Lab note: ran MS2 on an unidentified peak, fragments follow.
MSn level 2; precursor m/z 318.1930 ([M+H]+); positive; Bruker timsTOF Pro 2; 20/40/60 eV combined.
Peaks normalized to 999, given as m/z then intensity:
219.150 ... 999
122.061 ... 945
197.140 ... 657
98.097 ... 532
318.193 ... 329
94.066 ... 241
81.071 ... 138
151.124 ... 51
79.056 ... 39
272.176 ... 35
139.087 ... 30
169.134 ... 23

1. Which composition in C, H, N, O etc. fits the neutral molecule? C16H23N5O2
2. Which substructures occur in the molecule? alcohol, secondary amine, pyridine
3. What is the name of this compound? 2-({[(1S,2R)-2-[4-(hydroxymethyl)-1H-1,2,3-triazol-1-yl]cyclohexyl]amino}methyl)-6-methylpyridin-3-ol
4. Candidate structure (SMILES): c1(C)ccc(O)c(CNC2CCCCC2n2cc(CO)nn2)n1
